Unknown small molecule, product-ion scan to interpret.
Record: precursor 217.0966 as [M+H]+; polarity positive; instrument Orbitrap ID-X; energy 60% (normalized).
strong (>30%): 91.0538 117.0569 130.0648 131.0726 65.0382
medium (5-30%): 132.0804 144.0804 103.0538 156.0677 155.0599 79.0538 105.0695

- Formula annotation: C12H12N2O2
- What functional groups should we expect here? carboxylic acid; benzene ring; pyrazole
- 2D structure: Cc1c(C(=O)O)cnn1-c1ccccc1C
